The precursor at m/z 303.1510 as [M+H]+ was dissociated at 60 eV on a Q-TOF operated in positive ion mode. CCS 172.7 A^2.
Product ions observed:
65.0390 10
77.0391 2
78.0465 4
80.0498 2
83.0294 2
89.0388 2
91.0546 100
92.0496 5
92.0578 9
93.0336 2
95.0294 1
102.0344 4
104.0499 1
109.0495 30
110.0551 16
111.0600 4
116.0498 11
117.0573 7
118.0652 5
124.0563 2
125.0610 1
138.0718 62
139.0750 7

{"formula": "C17H19FN2O2", "name": "N-(2-ethoxyphenyl)-2-[(2-fluoro-4-methylphenyl)amino]acetamide", "smiles": "CCOc1ccccc1NC(=O)CNc1ccc(C)cc1F"}
